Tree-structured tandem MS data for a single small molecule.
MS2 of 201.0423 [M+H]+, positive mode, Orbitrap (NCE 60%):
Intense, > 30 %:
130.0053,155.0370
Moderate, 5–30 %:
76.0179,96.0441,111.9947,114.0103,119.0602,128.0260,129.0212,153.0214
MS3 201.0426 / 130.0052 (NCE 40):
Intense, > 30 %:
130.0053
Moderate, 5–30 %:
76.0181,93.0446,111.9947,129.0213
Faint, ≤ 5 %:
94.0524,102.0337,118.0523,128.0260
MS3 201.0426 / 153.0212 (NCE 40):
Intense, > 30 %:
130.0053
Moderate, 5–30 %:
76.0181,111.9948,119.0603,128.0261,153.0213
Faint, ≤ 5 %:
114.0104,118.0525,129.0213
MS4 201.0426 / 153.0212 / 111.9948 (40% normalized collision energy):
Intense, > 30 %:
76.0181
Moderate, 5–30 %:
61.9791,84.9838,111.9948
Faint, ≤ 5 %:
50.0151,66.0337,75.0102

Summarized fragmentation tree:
C8H10ClN2O2+, minus CH4O2 gives C7H6ClN2+, minus C2H3N gives C5H3ClN+
Question: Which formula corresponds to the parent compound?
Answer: C8H9ClN2O2
Question: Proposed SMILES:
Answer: c1cc(Cl)cnc1N(C)CC(=O)O
